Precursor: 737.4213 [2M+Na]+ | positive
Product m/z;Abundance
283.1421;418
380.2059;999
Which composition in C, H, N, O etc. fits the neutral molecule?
C19H27N5O2
Note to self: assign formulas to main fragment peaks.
380.2059 C19H27N5NaO2+; 283.1421 C15H20N2NaO2+
Tentative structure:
Cc1ccccc1CNC(=O)CN1CCCC(O)(Cc2nncn2C)C1
Instrument:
Bruker timsTOF Pro 2
Energy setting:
stepped 20/40/60 eV
CCS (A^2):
265.9
